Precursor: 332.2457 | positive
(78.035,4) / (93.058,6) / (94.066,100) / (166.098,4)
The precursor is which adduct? [M+H]+
Formula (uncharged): C18H29N5O
Identify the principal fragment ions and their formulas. 94.066 C6H8N+; 93.058 C6H7N+; 78.035 C5H4N+
Which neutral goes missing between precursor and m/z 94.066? C12H22N4O
Identify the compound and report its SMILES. Cn1ccc(CNC(=O)Nc2cc(C(C)(C)C)nn2C(C)(C)C)c1
Instrument: Bruker timsTOF Pro 2
Energy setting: 60 eV
CCS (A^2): 184.0
